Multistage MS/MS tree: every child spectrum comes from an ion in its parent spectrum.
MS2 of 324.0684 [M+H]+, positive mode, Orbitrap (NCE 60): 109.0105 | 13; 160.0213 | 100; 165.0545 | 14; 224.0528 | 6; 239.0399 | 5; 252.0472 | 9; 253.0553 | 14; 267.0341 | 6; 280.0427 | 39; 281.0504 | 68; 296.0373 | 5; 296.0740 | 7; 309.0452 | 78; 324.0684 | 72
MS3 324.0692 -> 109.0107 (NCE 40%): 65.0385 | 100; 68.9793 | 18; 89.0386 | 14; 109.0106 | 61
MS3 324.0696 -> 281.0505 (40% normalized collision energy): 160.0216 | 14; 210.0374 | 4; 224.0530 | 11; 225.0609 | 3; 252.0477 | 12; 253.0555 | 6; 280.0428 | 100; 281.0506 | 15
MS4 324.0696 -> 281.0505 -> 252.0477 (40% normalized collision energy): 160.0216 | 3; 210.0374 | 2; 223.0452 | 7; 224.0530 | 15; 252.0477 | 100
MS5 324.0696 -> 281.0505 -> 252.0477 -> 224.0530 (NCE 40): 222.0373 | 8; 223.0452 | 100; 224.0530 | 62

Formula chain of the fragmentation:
C18H14NO3S+ -(C2H3O)-> C16H11NO2S+ -(CHO)-> C15H10NOS+ -(CO)-> C14H10NS+
Question: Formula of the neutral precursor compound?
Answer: C18H13NO3S
Question: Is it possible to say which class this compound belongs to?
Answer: Organoheterocyclic compounds > Benzopyrans > 1-benzopyrans
Question: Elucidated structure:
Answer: CCc1cc2c(=O)c(-c3nc4ccccc4s3)coc2cc1O
